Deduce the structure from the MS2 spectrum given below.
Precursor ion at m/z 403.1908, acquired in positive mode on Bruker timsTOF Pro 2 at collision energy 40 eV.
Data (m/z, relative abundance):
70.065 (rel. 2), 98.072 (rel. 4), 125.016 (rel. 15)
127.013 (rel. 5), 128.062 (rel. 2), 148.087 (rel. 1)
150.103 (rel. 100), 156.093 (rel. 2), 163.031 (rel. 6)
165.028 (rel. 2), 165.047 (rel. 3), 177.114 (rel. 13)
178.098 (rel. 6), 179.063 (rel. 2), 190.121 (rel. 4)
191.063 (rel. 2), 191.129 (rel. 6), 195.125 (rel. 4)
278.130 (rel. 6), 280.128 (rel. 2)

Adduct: [M+H]+
Precursor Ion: C21H28ClN4O2+
Formula: C21H27ClN4O2
Rdbe: 10
Smiles: Cn1ccc(N2CCCC(NCC3(c4ccc(Cl)cc4)CCOCC3)C2=O)n1
